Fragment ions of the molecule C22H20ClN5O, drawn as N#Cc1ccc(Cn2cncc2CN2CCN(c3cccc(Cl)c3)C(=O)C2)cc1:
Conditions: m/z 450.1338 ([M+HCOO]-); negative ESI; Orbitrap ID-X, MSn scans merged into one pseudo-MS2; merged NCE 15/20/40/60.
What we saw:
44.9977=36%,102.0346=11%,116.0502=10%,126.0111=2%,181.0641=9%,196.0872=8%,404.1269=100%
